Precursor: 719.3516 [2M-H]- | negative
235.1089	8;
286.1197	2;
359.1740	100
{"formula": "C18H24N4O4", "smiles": "c1(CC(C)C)cc(C(=O)N2CC(O)CC2c2nnc(CC)o2)cc(O)n1", "instrument": "Bruker timsTOF Pro 2", "collision_energy": "40 eV", "ccs": "267.8"}
